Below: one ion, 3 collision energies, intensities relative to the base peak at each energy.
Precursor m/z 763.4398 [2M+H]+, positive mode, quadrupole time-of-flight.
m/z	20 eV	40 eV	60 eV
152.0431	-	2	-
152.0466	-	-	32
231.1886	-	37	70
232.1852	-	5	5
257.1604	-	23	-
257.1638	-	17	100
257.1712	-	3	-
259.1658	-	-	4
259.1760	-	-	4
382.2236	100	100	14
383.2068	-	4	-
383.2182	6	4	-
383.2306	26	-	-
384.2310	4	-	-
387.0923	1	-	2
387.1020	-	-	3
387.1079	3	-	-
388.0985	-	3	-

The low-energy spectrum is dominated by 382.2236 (C21H28N5O2+), the high-energy spectrum by 257.1638 (C16H21N2O+).
{"formula": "C21H27N5O2", "smiles": "c1(OC)nccc(NC(=O)N2CCC3(CCN(Cc4ccccc4)CC3)C2)n1"}
